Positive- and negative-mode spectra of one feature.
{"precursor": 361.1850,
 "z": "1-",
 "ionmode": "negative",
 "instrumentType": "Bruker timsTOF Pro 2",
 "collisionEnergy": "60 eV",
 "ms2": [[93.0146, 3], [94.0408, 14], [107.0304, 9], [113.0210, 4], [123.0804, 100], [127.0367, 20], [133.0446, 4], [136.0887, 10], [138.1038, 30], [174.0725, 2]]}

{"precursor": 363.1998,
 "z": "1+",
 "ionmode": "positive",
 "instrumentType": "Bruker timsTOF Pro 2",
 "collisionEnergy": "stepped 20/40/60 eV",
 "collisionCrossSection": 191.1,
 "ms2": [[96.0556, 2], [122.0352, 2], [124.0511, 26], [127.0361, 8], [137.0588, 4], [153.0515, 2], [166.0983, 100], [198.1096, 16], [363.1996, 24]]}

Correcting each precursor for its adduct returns 362.1923 from 361.1850 as [M-H]-, 362.1925 from 363.1998 as [M+H]+.
FORMULA	C19H24F2N4O
FRAGMENTS	from the [M+H]+ precursor, 198.1096 C11H14F2N+; 166.0983 C8H12N3O+; 137.0588 C6H7N3O+; 127.0361 C7H5F2+; 124.0511 C5H6N3O+
SMILES	CCCc1cc(NC(=O)N2CCCC(c3cc(F)ccc3F)C2)n(C)n1
